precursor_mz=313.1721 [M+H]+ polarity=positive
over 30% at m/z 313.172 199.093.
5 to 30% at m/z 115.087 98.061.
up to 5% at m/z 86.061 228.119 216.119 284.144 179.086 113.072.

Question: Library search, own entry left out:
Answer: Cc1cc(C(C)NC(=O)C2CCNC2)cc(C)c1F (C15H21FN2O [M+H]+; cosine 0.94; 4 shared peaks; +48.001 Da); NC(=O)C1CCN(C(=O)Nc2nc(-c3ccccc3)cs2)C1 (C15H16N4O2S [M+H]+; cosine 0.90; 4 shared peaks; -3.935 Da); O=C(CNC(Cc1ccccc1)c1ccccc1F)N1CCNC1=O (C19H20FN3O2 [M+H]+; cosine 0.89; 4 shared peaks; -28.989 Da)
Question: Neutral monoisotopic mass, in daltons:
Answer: 312.1638
Question: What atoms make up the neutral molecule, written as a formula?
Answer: C19H21FN2O
Question: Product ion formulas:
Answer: 199.093 C14H12F+, 115.087 C5H11N2O+, 98.061 C5H8NO+, 86.061 C4H8NO+
Question: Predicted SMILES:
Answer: O=C(NC(Cc1ccccc1)c1ccccc1F)C1CCNC1
Question: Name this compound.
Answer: N-[1-(2-fluorophenyl)-2-phenylethyl]pyrrolidine-3-carboxamide
Question: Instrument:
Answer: Bruker timsTOF Pro 2
Question: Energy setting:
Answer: 20 eV
Question: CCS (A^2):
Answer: 177.1
